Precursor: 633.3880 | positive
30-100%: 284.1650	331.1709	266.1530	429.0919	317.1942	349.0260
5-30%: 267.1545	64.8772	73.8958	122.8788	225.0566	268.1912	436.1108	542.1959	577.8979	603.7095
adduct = [2M+H]+
formula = C17H24N4O2
precursor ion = C34H49N8O4+
instrument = Bruker timsTOF Pro 2
collision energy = 20 eV
ccs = 231.6
